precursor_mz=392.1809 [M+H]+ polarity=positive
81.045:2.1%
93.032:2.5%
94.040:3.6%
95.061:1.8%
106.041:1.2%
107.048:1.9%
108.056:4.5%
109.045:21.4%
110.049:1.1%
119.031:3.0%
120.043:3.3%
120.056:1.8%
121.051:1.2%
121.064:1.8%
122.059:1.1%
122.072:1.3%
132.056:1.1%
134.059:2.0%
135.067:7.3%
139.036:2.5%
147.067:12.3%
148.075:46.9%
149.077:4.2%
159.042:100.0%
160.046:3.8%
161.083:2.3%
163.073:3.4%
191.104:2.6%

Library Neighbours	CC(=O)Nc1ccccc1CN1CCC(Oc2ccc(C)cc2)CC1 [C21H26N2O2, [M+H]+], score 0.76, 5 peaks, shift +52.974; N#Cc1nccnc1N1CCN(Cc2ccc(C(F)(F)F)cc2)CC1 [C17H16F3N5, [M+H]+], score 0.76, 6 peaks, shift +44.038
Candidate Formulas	C18H20F3N7 (+1.0 ppm), C17H30ClF4NS (+3.2 ppm), C13H27F2N3O8 (-7.7 ppm), C11H30ClN7O4S (-8.3 ppm), C10H30ClN9OS2 (+8.4 ppm); 99 CHNOPSFCl formulas within 10 ppm
Formula	C18H20F3N7
Precursor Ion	C18H21F3N7+
Fragments	159.042 C8H6F3+; 109.045 C7H6F+
Groups	tertiary amine; benzene ring; pyrimidine; trifluoromethyl
Smiles	Cn1nnc2c(N3CCCN(Cc4ccc(C(F)(F)F)cc4)CC3)ncnc21
Name	1-{3-methyl-3H-[1,2,3]triazolo[4,5-d]pyrimidin-7-yl}-4-{[4-(trifluoromethyl)phenyl]methyl}-1,4-diazepane
Instrument	Bruker timsTOF Pro 2
Collision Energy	60 eV
Ccs	183.6
